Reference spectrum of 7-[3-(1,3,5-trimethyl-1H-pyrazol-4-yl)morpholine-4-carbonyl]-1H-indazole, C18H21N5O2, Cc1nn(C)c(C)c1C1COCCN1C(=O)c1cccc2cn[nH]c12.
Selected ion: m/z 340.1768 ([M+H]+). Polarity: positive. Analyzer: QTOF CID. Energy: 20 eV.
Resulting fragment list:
{"ions": [[188.082, 1.00], [340.177, 0.29], [153.103, 0.15], [145.040, 0.09], [230.093, 0.02]]}
CCS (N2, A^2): 168.8
